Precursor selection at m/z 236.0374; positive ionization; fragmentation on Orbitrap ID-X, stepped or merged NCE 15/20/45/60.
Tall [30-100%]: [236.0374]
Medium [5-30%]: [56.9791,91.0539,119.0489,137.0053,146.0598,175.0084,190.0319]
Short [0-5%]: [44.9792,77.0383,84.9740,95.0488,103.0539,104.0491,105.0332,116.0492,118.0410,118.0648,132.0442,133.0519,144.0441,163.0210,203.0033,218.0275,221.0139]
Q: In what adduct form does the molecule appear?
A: [M+H]+
Q: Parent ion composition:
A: C11H10NO3S+
Q: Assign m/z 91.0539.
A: C7H7+
Q: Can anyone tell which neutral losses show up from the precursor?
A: CH2O2 (formic acid (or H2O + CO)) to 190.0319
Q: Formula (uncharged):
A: C11H9NO3S
Q: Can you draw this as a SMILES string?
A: COc1ccccc1-c1nc(C(=O)O)cs1
